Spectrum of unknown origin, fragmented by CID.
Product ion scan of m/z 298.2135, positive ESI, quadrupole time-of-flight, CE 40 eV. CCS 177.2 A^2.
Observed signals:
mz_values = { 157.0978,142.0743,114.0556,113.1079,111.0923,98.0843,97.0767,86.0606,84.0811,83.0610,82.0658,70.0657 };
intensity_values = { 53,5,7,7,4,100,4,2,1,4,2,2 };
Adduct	[M+H]+
Neutral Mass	297.2052
Precursor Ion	C15H28N3O3+
Fragments	157.0978 C7H13N2O2+, 142.0743 C6H10N2O2+, 114.0556 C5H8NO2+, 113.1079 C6H13N2+, 98.0843 C5H10N2+
Formula	C15H27N3O3
Rdbe	4
Groups	carboxylic acid; amide; tertiary amine; piperazine
Smiles	CN(C(=O)CN1CCN(CC(=O)O)CC1)C1CCCCC1
